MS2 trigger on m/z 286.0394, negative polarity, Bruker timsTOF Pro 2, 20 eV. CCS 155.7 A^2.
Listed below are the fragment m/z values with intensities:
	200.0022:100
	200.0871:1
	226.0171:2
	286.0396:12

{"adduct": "[M-H]-", "formula": "C11H13NO6S", "fragments": "200.0022 C7H6NO4S-", "smiles": "CC(CC(=O)O)NS(=O)(=O)c1cccc2c1OCO2", "name": "3-(1,3-dioxaindane-4-sulfonamido)butanoic acid"}
